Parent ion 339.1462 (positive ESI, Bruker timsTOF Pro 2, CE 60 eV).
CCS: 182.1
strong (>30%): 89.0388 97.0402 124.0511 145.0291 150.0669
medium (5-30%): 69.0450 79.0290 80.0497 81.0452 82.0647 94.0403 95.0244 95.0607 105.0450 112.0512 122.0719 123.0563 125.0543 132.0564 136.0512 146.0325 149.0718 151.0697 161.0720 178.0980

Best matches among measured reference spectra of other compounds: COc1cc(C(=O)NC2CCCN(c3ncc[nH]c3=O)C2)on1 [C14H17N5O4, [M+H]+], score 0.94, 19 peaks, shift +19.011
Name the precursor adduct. [M+H]+
Neutral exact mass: 338.1379
So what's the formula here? C18H18N4O3
Fragmentation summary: 150.0669 C7H8N3O+, 145.0291 C9H5O2+, 124.0511 C5H6N3O+, 97.0402 C4H5N2O+, 89.0388 C7H5+
What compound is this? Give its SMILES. O=C(NC1CCCN(c2ncc[nH]c2=O)C1)c1cc2ccccc2o1
Which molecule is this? N-[1-(3-oxo-3,4-dihydropyrazin-2-yl)piperidin-3-yl]-1-benzofuran-2-carboxamide
